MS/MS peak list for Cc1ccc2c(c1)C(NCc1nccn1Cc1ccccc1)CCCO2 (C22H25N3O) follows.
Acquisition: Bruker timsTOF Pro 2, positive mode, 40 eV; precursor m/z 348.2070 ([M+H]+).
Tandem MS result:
91.055 / 862 = C7H7+, 105.070 / 454 = C8H9+,
121.065 / 75 = C8H9O+, 133.065 / 72 = C9H9O+,
133.102 / 196 = C10H13+, 143.086 / 47 = C11H11+,
146.073 / 159 = C8H8N3+, 161.097 / 999 = C11H13O+,
171.092 / 367 = C11H11N2+
CCS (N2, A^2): 180.6
